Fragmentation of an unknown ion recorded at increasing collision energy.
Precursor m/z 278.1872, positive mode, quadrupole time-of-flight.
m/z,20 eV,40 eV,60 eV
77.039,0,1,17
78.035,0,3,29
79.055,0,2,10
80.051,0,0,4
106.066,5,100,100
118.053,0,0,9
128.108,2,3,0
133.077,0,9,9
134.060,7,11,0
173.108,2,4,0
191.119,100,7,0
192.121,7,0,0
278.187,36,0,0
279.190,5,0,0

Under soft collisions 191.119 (C11H15N2O+) leads; under hard collisions 106.066 (C7H8N+) leads.
Ion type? [M+H]+. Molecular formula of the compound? C15H23N3O2. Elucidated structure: CCc1cccnc1C(=O)NCC(C)N1CCOCC1.
